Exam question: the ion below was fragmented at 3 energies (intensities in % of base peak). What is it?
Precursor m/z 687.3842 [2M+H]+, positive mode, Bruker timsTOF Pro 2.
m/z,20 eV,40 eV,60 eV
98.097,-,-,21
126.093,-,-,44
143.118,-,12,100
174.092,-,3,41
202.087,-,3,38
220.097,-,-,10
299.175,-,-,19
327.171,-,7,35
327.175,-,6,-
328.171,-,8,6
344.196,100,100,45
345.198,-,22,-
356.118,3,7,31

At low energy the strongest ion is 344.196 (C19H26N3O3+), but at high energy 143.118 (C7H15N2O+) outgrows it.
1. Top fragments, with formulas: 344.196 C19H26N3O3+; 327.171 C19H23N2O3+; 299.175 C18H23N2O2+; 202.087 C12H12NO2+; 174.092 C11H12NO+; 143.118 C7H15N2O+; 126.093 C7H12NO+; 98.097 C6H12N+
2. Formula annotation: C19H25N3O3
3. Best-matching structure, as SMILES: CC1CCC(C(N)=O)CN1C(=O)Cc1ccc(N2CCCC2=O)cc1
